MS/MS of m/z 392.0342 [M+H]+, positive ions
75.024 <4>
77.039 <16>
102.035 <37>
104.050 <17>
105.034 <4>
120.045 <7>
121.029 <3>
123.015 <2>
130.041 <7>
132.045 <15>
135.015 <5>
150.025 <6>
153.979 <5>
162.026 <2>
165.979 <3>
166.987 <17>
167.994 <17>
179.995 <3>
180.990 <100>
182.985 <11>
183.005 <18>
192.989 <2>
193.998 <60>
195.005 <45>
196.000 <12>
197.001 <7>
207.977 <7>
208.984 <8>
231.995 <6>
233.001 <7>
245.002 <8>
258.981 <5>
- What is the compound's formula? C17H11F2N3O2S2
- Formula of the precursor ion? C17H12F2N3O2S2+
- Assign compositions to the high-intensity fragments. 195.005 C8H7N2S2+, 183.005 C7H7N2S2+, 77.039 C6H5+
- Connectivity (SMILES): N#Cc1ccccc1OCC(=O)Nc1nc2ccc(SC(F)F)cc2s1
- Which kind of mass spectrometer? Bruker timsTOF Pro 2
- Which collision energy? 60 eV
- Collision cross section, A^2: 185.7
